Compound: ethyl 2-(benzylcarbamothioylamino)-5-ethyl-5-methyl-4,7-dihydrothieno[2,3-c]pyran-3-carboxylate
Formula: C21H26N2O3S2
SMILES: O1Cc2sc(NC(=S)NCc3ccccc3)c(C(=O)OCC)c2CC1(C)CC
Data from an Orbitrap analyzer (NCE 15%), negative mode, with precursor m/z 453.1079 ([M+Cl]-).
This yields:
417.1296:100 268.1002:92 150.0014:12 222.0587:9 268.0678:5
